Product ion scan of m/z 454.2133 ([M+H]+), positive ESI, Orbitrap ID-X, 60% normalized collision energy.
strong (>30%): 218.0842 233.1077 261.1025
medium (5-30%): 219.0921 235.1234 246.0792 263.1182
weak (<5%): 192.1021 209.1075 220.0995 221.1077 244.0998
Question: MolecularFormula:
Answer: C28H27N3O3
Question: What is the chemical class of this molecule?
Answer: Substituted pyrroles
Question: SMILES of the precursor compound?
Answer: COc1cc2c(cc1OC)CN(C(=O)C=Cc1c(-c3ccccc3)n(C)c3ncccc13)CC2
Question: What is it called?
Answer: SIS3 free base
